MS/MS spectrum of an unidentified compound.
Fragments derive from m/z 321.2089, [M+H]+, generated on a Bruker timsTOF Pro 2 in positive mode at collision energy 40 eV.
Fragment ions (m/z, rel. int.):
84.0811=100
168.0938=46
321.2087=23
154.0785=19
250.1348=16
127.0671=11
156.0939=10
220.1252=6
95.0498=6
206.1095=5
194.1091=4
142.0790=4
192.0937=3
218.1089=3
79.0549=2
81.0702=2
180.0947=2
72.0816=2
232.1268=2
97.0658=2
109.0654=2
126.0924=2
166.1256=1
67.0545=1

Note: [M+H]+ assumed; M = 321.2089 - 1.0073 = 320.2016 Da.
For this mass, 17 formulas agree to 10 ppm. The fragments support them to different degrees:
C17H25FN4O +1.2 ppm, 99%
C20H24N4 +4.8 ppm, 94%
C10H22F2N10 +6.0 ppm, 94%
C17H25FN4O explains m/z 127.0671 as C6H8FN2+, a fragment for which C20H24N4 has no subformula.
Formula C17H25FN4O matches the most product ion signal (+1.2 ppm, 7 rings plus double bonds).
What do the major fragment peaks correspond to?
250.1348 C13H17FN3O+, loss of pyrrolidine (C4H9N)
168.0938 C8H11FN3+, loss of C9H15NO
154.0785 C7H9FN3+, loss of C10H17NO
127.0671 C6H8FN2+, loss of C11H18N2O
84.0811 C5H10N+, loss of C12H16FN3O
Bond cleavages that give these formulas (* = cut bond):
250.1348 *CC12COCC1CN(c1ncnc(CC)c1F)C2
168.0938 *CN(C*)c1ncnc(CC)c1F
127.0671 *c1ncnc(CC)c1F
84.0811 *CN1CCCC1
Final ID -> CCc1ncnc(N2CC3COCC3(CN3CCCC3)C2)c1F | C17H25FN4O
